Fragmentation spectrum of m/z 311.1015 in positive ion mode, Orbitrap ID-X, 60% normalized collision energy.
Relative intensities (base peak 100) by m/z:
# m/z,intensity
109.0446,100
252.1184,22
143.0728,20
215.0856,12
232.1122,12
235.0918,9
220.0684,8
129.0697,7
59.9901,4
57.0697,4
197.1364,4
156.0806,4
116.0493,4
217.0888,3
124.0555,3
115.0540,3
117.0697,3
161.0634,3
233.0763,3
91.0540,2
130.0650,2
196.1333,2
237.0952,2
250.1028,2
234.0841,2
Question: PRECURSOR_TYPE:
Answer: [M+H]+
Question: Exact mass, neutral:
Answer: 310.0940
Question: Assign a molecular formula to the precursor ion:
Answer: C18H16FN2S+
Question: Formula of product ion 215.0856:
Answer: C17H11+
Question: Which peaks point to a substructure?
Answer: 109.0446 = fluorobenzyl, 57.0697 = butyl cation
Question: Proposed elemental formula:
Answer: C18H15FN2S
Question: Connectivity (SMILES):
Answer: Fc1ccc(C2NC(=S)NC3=C2CCc2ccccc23)cc1
Question: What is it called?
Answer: 4-(4-fluorophenyl)-3,4,5,6-tetrahydrobenzo[h]quinazoline-2(1H)-thione
